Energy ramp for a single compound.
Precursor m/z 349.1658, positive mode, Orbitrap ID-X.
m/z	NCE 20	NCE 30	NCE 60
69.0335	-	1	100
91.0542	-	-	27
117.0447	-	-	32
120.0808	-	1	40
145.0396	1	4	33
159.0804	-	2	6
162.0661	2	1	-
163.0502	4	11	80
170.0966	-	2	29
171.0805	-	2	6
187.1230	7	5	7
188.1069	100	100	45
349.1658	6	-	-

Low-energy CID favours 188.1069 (C12H14NO+), whereas high-energy CID favours 69.0335 (C4H5O+).
Identify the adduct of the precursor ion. [M+H]+. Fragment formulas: 188.1069 C12H14NO+, 170.0966 C12H12N+, 145.0396 C8H5N2O+, 120.0808 C8H10N+, 117.0447 C7H5N2+, 91.0542 C7H7+, 69.0335 C4H5O+. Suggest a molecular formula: C20H20N4O2. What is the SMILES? O=C(NC(CN1CCCC1=O)c1ccccc1)c1cccc2cn[nH]c12.
